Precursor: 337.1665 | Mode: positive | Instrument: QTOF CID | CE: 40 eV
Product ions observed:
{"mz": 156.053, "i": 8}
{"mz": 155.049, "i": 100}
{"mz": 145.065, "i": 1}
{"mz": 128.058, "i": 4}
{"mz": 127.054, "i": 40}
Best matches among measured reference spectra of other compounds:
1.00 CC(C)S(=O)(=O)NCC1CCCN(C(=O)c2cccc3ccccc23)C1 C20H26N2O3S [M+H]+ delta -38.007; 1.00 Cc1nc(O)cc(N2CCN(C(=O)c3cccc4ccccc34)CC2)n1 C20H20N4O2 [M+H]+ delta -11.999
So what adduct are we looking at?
[M+H]+
Which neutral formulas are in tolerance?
C11H22ClFN8O (+0.9 ppm), C19H20N4O2 (+1.8 ppm), C17H19F3N4 (+9.1 ppm), C17H30Cl2O2 (-9.1 ppm), C16H21F5N2 (-9.7 ppm); 44 CHNOPSFCl formulas within 10 ppm
Formula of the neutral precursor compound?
C19H20N4O2
RDB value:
12
Substructure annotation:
amide, methoxy, benzene ring, pyrrolidine
Can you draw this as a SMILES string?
COC1CC(c2nncn2C)N(C(=O)c2cccc3ccccc23)C1
Record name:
3-[(2S,4R)-4-methoxy-1-(naphthalene-1-carbonyl)pyrrolidin-2-yl]-4-methyl-4H-1,2,4-triazole
